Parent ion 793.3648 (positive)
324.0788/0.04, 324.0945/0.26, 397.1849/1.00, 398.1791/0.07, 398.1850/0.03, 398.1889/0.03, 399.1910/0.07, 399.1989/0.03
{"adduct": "[2M+H]+", "formula": "C19H23F3N4O2", "fragments": "397.1849 C19H24F3N4O2+", "smiles": "O=C(NCCN(CC)CC)c1nn(-c2ccccc2C(F)(F)F)c(C)cc1=O", "instrument": "Bruker timsTOF Pro 2", "collision_energy": "20/40/60 eV combined"}
